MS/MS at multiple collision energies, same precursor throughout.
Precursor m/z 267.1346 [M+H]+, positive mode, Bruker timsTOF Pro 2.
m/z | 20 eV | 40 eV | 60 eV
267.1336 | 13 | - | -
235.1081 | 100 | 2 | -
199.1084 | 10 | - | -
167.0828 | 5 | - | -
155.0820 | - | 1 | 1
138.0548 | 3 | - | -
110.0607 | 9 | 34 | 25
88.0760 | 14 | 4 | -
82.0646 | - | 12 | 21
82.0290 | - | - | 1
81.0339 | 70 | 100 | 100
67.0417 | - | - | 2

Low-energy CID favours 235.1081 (C12H15N2O3+), whereas high-energy CID favours 81.0339 (C5H5O+).
{"formula": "C13H18N2O4", "smiles": "c1coc(CNC(=O)C2CC(=O)N(CCOC)C2)c1"}
